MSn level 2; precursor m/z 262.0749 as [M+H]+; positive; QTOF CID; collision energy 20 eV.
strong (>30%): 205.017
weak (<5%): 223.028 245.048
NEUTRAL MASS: 261.0669
FRAGMENTS: 205.017 C10H6ClN2O+
FORMULA: C13H12ClN3O
SMILES: O=C(NC1CC1)c1cc(-c2ccc(Cl)cc2)n[nH]1
